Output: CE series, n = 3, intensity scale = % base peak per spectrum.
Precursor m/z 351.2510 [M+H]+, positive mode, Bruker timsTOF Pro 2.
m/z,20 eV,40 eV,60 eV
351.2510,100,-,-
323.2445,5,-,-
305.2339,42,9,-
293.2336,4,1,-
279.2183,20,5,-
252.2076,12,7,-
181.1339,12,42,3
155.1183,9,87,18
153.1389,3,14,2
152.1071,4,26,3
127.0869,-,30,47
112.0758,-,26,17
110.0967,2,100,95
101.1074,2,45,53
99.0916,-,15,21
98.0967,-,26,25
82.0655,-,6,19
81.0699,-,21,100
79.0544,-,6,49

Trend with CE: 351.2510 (C17H31N6O2+) dominant early, 81.0699 (C6H9+) dominant late.
Base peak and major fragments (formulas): 252.2076 C14H26N3O+, 181.1339 C10H17N2O+, 155.1183 C8H15N2O+, 153.1389 C9H17N2+, 152.1071 C9H14NO+, 127.0869 C6H11N2O+, 112.0758 C6H10NO+, 110.0967 C7H12N+. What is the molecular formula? C17H30N6O2. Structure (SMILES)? O=C(CCNC1CCCCC1n1cc(CO)nn1)N1CCN(C)CC1.
